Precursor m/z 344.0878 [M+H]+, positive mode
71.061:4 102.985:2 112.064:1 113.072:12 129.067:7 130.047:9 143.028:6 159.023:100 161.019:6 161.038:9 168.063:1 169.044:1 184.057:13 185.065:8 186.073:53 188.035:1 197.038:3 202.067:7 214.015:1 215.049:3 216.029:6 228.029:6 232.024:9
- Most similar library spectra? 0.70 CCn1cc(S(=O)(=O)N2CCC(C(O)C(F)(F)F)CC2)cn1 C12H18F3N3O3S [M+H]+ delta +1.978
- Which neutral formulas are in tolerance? C14H15F2N3O3S (+0.9 ppm), C11H20Cl2FN5S (+1.4 ppm), C12H20F2NO4PS (-3.9 ppm); 92 CHNOPSFCl formulas within 10 ppm
- Composition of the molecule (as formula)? C14H15F2N3O3S
- Identify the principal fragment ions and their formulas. 232.024 C9H8F2NO2S+, 228.029 C10H8F2NOS+, 186.073 C9H10F2NO+, 184.057 C9H8F2NO+, 161.038 C5H9N2O2S+, 143.028 C5H7N2OS+, 130.047 C6H6F2N+, 113.072 C5H9N2O+
- 2D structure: CCc1noc(CS(=O)C(C)C(=O)Nc2c(F)cccc2F)n1
- Name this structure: N-(2,6-difluorophenyl)-2-[(3-ethyl-1,2,4-oxadiazol-5-yl)methanesulfinyl]propanamide
- Which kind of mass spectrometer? Bruker timsTOF Pro 2
- Collision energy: 20 eV
- Collision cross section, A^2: 167.5
